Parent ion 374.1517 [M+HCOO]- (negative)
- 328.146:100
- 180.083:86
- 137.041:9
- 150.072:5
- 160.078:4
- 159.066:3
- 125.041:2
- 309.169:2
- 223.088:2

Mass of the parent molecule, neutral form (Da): 329.1540
Candidate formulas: C18H20FN3O2 (-1.4 ppm), C20H24ClNO (-3.5 ppm), C11H25FN3O5P (+5.8 ppm), C14H16FN9 (+6.8 ppm), C14H24N3O4P (+9.3 ppm); 41 CHNOPSFCl formulas within 10 ppm
Top-ranked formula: C18H20FN3O2
Equivalents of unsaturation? 10
Identify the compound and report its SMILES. Cc1ccc(CNC(=O)N2CCOC(c3cccc(F)c3)C2)cn1
MS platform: Bruker timsTOF Pro 2
Collision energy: 20 eV
CCS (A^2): 192.1
